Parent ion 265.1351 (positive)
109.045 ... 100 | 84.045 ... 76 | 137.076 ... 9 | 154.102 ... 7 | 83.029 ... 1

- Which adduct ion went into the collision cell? [M+H]+
- Suggest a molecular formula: C14H17FN2O2
- Which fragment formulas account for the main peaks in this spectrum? 154.102 C9H13FN+, 137.076 C9H10F+, 109.045 C7H6F+, 84.045 C4H6NO+
- Which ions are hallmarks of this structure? 109.045 = fluorobenzyl
- Write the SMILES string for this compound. c1(F)cccc(CCCNC(=O)C2CCC(=O)N2)c1
- What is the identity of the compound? N-[3-(3-fluorophenyl)propyl]-5-oxopyrrolidine-2-carboxamide
- Which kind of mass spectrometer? Bruker timsTOF Pro 2
- Energy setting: 40 eV
- CCS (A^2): 155.4
